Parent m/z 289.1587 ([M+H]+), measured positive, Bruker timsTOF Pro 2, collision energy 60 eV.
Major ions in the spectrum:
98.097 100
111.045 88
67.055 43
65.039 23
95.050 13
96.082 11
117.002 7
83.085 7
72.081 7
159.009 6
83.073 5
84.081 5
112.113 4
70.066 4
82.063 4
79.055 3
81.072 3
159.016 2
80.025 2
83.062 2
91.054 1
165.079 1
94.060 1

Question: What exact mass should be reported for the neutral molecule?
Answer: 288.1508
Question: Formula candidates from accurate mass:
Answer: C13H21F5O (+0.6 ppm), C13H24N2O3S (+2.3 ppm), C16H20F4 (+4.5 ppm), C10H23ClF2N4O (-4.9 ppm), C15H25ClO3 (+7.6 ppm); 17 CHNOPSFCl formulas within 10 ppm
Question: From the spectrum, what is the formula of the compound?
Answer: C13H24N2O3S
Question: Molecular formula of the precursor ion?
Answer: C13H25N2O3S+
Question: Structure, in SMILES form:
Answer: Cc1cc(S(=O)(=O)N(C)CCC(N)C(C)C)c(C)o1
